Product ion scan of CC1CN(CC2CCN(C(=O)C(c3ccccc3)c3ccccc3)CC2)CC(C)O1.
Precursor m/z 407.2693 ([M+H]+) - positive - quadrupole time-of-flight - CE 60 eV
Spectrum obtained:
over 30%: 167.086 [C13H11+], 165.070 [C13H9+], 152.062, 98.097 [C6H12N+]
up to 5%: 151.055, 128.108 [C7H14NO+]
CCS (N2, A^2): 198.8
